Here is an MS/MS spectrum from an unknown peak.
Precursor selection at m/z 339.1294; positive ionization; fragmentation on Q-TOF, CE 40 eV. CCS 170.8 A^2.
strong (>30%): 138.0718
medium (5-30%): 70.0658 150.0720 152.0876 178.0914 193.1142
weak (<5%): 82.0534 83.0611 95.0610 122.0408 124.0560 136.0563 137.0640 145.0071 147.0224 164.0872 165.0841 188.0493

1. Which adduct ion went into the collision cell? [M+H]+
2. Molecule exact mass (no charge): 338.1213
3. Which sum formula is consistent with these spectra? C15H19FN4O2S
4. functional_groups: aniline nitrogen, sulfonamide, benzene ring, piperazine, imidazole, aryl fluoride
5. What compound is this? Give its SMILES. CC1CN(c2cccc(F)c2)CCN1S(=O)(=O)c1cn(C)cn1
